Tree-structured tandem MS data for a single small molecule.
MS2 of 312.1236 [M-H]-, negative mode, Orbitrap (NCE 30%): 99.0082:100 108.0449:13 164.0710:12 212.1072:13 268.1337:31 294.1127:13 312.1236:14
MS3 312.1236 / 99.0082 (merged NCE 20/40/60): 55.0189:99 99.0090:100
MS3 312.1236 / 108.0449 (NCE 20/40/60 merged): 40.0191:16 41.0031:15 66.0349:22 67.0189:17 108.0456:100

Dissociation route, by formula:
C18H18NO4-, minus C14H15NO gives C4H3O3-
C18H18NO4-, minus C12H12O3 gives C6H6NO-
FORMULA	C18H19NO4
SMILES	COc1cccc(NC(=O)C2C(C(=O)O)C3C=CC2C32CC2)c1
